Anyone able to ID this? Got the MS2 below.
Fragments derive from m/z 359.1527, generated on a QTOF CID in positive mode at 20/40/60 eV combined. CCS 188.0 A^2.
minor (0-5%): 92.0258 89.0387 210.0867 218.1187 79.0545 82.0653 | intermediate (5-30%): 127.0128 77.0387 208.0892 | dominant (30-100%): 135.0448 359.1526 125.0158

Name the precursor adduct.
[M+H]+
Which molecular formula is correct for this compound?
C20H23ClN2O2
Compound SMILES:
COc1ccccc1C(=O)NC1CCN(Cc2ccc(Cl)cc2)CC1
